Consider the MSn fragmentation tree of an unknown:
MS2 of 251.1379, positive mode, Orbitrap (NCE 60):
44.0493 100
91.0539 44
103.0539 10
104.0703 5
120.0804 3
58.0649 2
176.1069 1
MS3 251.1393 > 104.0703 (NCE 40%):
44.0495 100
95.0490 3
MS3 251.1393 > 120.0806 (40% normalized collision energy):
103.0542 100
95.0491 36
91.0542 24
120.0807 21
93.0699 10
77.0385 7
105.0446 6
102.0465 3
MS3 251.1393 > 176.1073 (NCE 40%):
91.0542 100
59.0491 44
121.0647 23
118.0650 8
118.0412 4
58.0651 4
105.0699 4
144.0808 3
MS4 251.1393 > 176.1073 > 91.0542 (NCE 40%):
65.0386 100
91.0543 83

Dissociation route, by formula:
C13H19N2O3+ -(C9H9NO)-> C4H10NO2+
C13H19N2O3+ -(C5H9NO3)-> C8H10N+
C13H19N2O3+ -(C2H5NO2)-> C11H14NO+ -(C4H7NO)-> C7H7+
{"adduct": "[M+H]+", "formula": "C13H18N2O3", "smiles": "COC(=O)C(C)NC(=O)C(CN)c1ccccc1"}
